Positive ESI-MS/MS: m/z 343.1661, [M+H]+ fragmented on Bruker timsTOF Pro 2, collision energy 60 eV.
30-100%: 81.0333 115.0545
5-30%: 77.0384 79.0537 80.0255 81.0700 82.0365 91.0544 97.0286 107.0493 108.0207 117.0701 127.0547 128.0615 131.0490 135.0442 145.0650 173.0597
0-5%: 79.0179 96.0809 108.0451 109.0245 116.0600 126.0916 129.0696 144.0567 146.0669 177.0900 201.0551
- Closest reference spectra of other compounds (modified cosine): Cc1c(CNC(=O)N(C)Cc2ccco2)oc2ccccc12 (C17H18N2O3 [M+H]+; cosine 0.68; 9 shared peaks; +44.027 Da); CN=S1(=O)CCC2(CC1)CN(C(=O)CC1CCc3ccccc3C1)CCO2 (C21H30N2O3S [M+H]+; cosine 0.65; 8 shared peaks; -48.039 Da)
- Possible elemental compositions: C14H25F3N2O2S (-0.2 ppm), C19H22N2O4 (+2.5 ppm), C18H25F2O2P (+8.2 ppm), C12H27N2O7P (+9.5 ppm); 56 CHNOPSFCl formulas within 10 ppm
- Candidate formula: C19H22N2O4
- Composition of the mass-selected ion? C19H23N2O4+
- What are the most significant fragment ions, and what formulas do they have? 127.0547 C10H7+, 81.0333 C5H5O+, 80.0255 C5H4O+
- Can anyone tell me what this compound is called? 6-methyl-1-[5-(phenoxymethyl)furan-2-carbonyl]piperidine-3-carboxamide
- Deduced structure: o1c(COc2ccccc2)ccc1C(=O)N1CC(C(N)=O)CCC1C
